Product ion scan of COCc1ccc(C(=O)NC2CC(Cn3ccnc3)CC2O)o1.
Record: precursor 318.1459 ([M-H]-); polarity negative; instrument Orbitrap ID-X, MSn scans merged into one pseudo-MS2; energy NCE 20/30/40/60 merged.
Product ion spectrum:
41.998 66
67.030 56
111.045 6
138.055 5
145.041 3
154.051 3
206.093 28
318.146 100
